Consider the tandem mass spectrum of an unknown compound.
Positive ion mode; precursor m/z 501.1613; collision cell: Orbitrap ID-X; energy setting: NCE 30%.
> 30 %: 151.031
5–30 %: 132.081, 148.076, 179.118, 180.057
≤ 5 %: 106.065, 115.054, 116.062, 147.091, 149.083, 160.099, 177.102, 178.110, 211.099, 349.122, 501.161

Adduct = [M+H]+
Formula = C26H29ClN2O4S
Name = kn-93
Smiles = c1cccc(CN(C)CC=Cc2ccc(Cl)cc2)c1N(CCO)S(=O)(=O)c1ccc(OC)cc1
